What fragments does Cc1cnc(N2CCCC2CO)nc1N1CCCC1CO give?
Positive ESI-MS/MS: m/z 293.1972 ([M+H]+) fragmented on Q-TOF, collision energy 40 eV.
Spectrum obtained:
84.081 8 (C5H10N+); 191.130 12 (C10H15N4+); 192.114 9 (C10H14N3O+); 203.130 17 (C11H15N4+); 209.140 9 (C10H17N4O+); 221.140 17 (C11H17N4O+); 229.145 9 (C13H17N4+); 247.156 28 (C13H19N4O+); 257.177 10 (C15H21N4+); 275.188 75 (C15H23N4O+); 293.198 100 (C15H25N4O2+)
